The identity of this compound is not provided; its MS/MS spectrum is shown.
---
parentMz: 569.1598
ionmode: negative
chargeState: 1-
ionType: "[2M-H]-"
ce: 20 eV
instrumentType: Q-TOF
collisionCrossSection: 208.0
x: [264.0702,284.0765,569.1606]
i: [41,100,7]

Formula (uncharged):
C11H10F3N5O
Which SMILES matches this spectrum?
O=C(CC(F)(F)F)Nc1cccc(Cc2nn[nH]n2)c1
